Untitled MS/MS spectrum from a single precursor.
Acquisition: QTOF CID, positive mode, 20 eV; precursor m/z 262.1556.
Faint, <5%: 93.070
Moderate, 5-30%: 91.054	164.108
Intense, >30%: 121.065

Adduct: [M+H]+
Neutral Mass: 261.1477
Precursor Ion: C14H20N3O2+
Diagnostic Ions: 91.054 = benzyl/tropylium
Formula: C14H19N3O2
Smiles: CCc1noc(CN(C)Cc2ccccc2OC)n1
Name: [(3-ethyl-1,2,4-oxadiazol-5-yl)methyl][(2-methoxyphenyl)methyl]methylamine
